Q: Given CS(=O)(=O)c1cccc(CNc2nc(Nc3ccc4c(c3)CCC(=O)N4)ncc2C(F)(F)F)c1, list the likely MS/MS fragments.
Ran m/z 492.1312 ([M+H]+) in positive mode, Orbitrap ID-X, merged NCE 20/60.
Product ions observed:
over 30%: 169.0320,492.1306 | 5 to 30%: 90.0465,91.0542,187.0743,197.0825,209.0826,251.0933,271.0997,294.0969,322.0916,323.0995 | up to 5%: 55.0179,147.0680,217.0888,229.0890
